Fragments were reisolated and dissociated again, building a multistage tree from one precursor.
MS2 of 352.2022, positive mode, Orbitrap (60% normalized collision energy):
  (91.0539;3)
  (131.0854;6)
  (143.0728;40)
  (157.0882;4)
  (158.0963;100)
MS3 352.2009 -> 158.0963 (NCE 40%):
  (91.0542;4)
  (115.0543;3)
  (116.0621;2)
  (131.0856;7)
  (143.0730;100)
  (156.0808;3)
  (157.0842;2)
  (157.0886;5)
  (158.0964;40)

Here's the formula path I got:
C21H26N3O2+ -(C10H14N2O2)-> C11H12N+
1. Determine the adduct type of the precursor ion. [M+H]+
2. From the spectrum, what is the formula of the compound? C21H25N3O2
3. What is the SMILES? c1[nH]c2c(C)cccc2c1CCN1C(=O)C2CC3CCCCC3N2C1=O
